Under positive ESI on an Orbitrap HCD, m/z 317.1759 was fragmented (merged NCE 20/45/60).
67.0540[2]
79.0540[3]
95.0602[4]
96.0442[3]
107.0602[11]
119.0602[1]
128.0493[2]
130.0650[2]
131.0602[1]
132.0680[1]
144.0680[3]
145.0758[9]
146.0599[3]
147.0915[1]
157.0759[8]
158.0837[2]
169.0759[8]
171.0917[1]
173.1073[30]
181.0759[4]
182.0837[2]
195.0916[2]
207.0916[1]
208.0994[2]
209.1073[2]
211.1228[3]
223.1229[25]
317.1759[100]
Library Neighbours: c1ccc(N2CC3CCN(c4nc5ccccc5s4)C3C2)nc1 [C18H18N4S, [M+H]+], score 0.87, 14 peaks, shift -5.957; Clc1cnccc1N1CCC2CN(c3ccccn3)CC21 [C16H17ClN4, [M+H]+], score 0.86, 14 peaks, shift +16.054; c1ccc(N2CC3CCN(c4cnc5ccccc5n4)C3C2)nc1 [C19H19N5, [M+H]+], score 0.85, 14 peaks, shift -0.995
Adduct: [M+H]+
Neutral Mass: 316.1688
Formula: C20H20N4
Rdbe: 13
Groups: benzene ring; pyridine; pyrrolidine
Smiles: c1ccc(N2CC3CCN(c4nccc5ccccc45)C3C2)nc1
